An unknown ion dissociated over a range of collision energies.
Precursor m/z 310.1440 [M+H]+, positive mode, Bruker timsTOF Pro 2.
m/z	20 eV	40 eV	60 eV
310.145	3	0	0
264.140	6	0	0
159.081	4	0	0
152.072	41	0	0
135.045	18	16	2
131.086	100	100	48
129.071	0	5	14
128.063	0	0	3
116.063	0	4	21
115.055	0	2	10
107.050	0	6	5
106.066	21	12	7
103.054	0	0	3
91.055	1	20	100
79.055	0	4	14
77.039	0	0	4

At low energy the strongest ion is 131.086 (C10H11+), but at high energy 91.055 (C7H7+) outgrows it.
Which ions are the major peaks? 152.072 C8H10NO2+, 135.045 C8H7O2+, 131.086 C10H11+, 129.071 C10H9+, 116.063 C9H8+, 106.066 C7H8N+, 91.055 C7H7+, 79.055 C6H7+
Molecular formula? C19H19NO3
Enter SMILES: O=C(NC(C(=O)O)c1ccccc1)C1CCc2ccccc2C1
